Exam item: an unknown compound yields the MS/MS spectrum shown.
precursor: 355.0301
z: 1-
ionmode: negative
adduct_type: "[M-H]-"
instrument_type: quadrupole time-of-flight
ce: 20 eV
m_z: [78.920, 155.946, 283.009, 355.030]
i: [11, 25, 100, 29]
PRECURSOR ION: C14H16BrN2O4-
FORMULA: C14H17BrN2O4
GROUPS: carboxylic acid, amide, pyridine, aryl bromide
SMILES: O=C(O)CCN(CC1CCCO1)C(=O)c1ccncc1Br
